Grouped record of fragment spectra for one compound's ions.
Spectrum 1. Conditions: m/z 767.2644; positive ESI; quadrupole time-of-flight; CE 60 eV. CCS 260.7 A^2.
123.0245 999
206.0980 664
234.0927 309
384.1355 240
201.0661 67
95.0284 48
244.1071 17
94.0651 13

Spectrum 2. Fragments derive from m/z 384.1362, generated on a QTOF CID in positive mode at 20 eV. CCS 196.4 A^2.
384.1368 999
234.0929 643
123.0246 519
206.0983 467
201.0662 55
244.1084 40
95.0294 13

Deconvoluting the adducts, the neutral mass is 383.1286 from 767.2644 as [2M+H]+; 383.1289 from 384.1362 as [M+H]+.
Formula	C20H18FN3O4
Fragments	from the [2M+H]+ precursor, 384.1355 C20H19FN3O4+, 234.0927 C13H13FNO2+, 206.0980 C12H13FNO+, 201.0661 C11H9N2O2+, 123.0245 C7H4FO+
Smiles	O=C(Nc1ccc2oc(=O)[nH]c2c1)C1CCN(C(=O)c2ccc(F)cc2)CC1
